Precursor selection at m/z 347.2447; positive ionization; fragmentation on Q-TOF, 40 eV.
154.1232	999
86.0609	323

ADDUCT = [M+H]+
NEUTRAL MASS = 346.2369
FORMULA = C19H30N4O2
SMILES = O=C(C1COCCN1C1CCCC1)N1CCC(Cn2cccn2)CC1
